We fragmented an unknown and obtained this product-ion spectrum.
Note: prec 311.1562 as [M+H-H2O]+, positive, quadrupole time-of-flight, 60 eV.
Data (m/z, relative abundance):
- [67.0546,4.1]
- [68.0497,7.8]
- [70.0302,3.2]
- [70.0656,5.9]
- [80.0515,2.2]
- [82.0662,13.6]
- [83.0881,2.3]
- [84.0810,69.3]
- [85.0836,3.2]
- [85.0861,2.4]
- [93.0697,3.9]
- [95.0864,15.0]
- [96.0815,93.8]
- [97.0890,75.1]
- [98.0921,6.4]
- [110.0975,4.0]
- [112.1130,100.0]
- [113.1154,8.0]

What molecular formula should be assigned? C16H22F2N2O3. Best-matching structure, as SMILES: CC(C)(O)C1CCCN1C(=O)NCCOc1ccc(F)cc1F. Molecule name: N-[2-(2,4-difluorophenoxy)ethyl]-2-(2-hydroxypropan-2-yl)pyrrolidine-1-carboxamide.
